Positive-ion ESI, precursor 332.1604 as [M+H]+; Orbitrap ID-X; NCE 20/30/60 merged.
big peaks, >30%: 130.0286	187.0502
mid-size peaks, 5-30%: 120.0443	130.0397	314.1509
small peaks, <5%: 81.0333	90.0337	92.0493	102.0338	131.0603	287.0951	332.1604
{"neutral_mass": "331.1532", "precursor_ion": "C17H22N3O4+", "fragments": "314.1509 C17H20N3O3+; 187.0502 C10H7N2O2+; 130.0286 C8H4NO+; 120.0443 C7H6NO+; 90.0337 C6H4N+", "neutral_losses": "H2O (water) to 314.1509", "formula": "C17H21N3O4", "smiles": "COCC1(O)CCN(C(=O)c2ccccc2-c2nc(C)no2)CC1"}
